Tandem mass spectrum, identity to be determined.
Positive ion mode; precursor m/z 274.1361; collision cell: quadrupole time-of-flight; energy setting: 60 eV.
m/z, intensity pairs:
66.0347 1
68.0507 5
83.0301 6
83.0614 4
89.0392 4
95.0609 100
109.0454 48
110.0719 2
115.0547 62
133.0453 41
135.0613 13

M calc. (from [M+H]+): 274.1361 - 1.0073 = 273.1288 Da
10 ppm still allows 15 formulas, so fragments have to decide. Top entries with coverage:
C12H17F2N3O2 -0.2 ppm, 64%
C15H16FN3O +4.0 ppm, 100%
C8H13F2N9 +9.6 ppm, 100%
Both C15H16FN3O and C8H13F2N9 annotate the same product ions, yet the formula is C15H16FN3O (+4.0 ppm, RDBE 9).
Observed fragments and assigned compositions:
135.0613 C9H8F+, loss of C6H9N3O
133.0453 C9H6F+, loss of C6H11N3O
115.0547 C9H7+, loss of C6H10FN3O
109.0454 C7H6F+, loss of C8H11N3O; fluorobenzyl
95.0609 C5H7N2+, loss of C10H10FNO
83.0614 C4H7N2+, loss of C11H10FNO
68.0507 C4H6N+, loss of C11H11FN2O
Pretty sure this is Cn1cc(CNC(=O)C2(c3ccc(F)cc3)CC2)cn1 - formula checks out as C15H16FN3O.
